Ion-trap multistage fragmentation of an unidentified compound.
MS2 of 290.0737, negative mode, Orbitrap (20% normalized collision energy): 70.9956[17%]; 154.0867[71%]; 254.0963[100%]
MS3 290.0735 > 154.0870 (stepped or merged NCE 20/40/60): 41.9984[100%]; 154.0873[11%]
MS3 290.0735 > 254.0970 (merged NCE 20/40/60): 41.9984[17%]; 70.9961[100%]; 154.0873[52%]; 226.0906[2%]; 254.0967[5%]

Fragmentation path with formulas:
C11H17ClN3O2S- -(C3H5ClN2S)-> C8H12NO2-
C11H17ClN3O2S- -(ClH)-> C11H16N3O2S-
1. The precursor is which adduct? [M+Cl]-
2. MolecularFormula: C11H17N3O2S
3. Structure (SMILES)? Cc1nnsc1C(=O)NCC1(O)CCCCC1
